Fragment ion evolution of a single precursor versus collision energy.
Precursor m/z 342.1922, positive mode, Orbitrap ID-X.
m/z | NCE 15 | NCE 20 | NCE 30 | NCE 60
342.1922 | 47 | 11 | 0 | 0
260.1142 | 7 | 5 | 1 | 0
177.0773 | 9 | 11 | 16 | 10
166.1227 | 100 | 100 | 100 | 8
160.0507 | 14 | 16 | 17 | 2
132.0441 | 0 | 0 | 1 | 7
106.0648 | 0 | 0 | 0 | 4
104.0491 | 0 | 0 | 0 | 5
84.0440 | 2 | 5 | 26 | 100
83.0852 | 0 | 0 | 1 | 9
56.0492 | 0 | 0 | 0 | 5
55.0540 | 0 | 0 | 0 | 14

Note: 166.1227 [C10H16NO+] is the top peak at low CE, replaced by 84.0440 [C4H6NO+] once the energy is high.
ADDUCT: [M+H]+
FRAGMENTS: 177.0773 C8H9N4O+; 166.1227 C10H16NO+; 160.0507 C8H6N3O+; 84.0440 C4H6NO+; 55.0540 C4H7+
FORMULA: C18H23N5O2
SMILES: Cn1nnc2cc(C(=O)NC3CC(=O)N(C4CCCCC4)C3)ccc21
